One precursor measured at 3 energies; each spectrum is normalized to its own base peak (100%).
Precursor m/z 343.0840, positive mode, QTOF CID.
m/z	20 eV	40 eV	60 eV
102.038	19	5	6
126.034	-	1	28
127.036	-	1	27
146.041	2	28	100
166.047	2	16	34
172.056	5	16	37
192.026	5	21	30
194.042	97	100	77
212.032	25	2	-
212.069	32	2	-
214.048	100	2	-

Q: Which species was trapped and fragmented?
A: [M+H]+
Q: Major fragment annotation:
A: 102.038 C4H8NS+
Q: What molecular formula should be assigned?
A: C14H13F3N4OS
Q: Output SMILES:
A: O=C(c1cn(-c2ccccc2C(F)(F)F)nn1)N1CCSCC1
